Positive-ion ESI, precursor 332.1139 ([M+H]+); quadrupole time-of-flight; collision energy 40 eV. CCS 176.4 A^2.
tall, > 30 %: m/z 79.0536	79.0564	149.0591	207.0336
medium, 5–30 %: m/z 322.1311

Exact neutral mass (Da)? 331.1054. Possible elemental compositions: C11H19F2NO8 (-3.8 ppm), C15H19F2NO3S (+3.8 ppm), C13H21F4NS2 (+4.4 ppm), C17H18ClN3O2 (-6.4 ppm); 57 CHNOPSFCl formulas within 10 ppm. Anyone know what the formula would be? C15H19F2NO3S. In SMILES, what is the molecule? CCS(=O)(=O)c1ccc(CNC(=O)CC2CC(F)(F)C2)cc1.
